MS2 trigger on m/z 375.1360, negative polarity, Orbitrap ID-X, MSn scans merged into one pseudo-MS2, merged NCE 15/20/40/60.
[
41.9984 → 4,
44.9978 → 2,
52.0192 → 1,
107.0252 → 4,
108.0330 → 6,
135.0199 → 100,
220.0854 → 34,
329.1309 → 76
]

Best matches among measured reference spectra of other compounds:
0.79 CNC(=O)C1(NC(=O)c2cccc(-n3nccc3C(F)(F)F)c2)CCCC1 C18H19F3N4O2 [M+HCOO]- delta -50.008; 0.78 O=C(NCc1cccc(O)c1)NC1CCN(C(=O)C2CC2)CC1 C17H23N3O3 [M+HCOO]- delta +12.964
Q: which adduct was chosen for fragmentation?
[M+HCOO]-
Which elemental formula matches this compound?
C18H19FN2O3
Top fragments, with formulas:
329.1309 C18H18FN2O3-; 220.0854 C11H12N2O3-; 135.0199 C6H3N2O2-; 108.0330 C5H4N2O-; 107.0252 C5H3N2O-; 41.9984 CNO-
Diagnostic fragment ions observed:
41.9984 = cyanate
Best-matching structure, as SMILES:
N(C(=O)C1CCCOC1)c1ccc(=O)n(Cc2cccc(F)c2)c1
